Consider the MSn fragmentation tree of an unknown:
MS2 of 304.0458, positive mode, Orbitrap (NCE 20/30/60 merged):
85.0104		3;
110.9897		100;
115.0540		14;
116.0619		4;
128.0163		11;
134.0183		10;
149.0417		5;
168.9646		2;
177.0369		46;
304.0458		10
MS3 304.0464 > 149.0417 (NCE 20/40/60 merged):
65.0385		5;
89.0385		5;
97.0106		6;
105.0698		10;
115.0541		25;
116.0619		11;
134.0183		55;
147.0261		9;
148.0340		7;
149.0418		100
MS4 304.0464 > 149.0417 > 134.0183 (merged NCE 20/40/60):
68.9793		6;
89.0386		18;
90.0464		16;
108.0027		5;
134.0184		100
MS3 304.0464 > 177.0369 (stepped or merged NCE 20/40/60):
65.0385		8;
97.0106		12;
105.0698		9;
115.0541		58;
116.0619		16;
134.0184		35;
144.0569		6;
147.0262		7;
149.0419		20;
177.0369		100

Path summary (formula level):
C15H14NO2S2+ -(C6H5NO2S)-> C9H9S+ -(CH3)-> C8H6S+
C15H14NO2S2+ -(C5H5NOS)-> C10H9OS+
{"adduct": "[M+H]+", "formula": "C15H13NO2S2", "smiles": "O=C(NCCc1ccc(-c2ccoc2)s1)c1ccsc1"}
